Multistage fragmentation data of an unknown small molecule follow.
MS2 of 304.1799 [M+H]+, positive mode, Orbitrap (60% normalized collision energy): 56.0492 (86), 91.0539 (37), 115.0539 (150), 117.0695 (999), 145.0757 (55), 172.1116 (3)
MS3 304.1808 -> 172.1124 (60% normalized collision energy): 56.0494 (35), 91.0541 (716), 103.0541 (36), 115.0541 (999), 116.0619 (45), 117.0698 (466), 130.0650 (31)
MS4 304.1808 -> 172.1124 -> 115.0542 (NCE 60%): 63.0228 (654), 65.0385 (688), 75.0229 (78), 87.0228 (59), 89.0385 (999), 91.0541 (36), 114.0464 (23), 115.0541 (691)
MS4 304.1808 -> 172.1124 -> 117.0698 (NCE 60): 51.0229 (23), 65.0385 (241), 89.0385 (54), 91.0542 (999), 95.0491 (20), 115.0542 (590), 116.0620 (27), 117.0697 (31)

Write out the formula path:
C20H22N3+ -(C8H8N2)-> C12H14N+ -(C3H7N)-> C9H7+
C20H22N3+ -(C8H8N2)-> C12H14N+ -(C3H5N)-> C9H9+
1. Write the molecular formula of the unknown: C20H21N3
2. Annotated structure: Cc1nc2ccccc2n1C1CN(C2Cc3ccccc3C2)C1
